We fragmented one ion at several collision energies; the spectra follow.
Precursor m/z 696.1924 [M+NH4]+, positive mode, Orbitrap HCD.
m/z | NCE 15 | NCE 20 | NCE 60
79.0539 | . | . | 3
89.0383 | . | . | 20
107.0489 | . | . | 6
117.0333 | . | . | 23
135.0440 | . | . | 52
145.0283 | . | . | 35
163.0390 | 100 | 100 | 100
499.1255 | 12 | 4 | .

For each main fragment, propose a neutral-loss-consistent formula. 499.1255 C25H23O11+, 163.0390 C9H7O3+, 145.0283 C9H5O2+, 135.0440 C8H7O2+, 117.0333 C8H5O+, 89.0383 C7H5+. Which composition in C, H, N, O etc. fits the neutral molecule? C34H30O15. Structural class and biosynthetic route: Shikimates and Phenylpropanoids / Phenylpropanoids (C6-C3) / Cinnamic acids and derivatives. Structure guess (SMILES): c1(C=CC(=O)OC2CC(O)(C(=O)O)CC(OC(=O)C=Cc3ccc(O)c(O)c3)C2OC(=O)C=Cc2ccc(O)c(O)c2)ccc(O)c(O)c1. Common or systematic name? 3,4,5-tricaffeoylquinic acid. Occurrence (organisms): Ipomoea batatas, Artemisia annua.
